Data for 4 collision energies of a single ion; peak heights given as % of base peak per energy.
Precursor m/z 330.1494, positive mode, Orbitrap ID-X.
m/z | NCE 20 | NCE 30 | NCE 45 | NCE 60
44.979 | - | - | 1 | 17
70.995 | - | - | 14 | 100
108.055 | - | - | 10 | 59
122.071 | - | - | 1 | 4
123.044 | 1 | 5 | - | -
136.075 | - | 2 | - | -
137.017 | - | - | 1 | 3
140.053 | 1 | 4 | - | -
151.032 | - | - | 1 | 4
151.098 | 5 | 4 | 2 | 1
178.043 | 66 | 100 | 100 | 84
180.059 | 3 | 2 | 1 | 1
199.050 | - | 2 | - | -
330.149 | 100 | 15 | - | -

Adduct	[M+H]+
Fragments	178.043 C8H8N3S+, 108.055 C5H6N3+
Formula	C15H19N7S
Smiles	Cn1ccc(-c2nc(CN3CCC(c4ncn[nH]4)CC3)cs2)n1
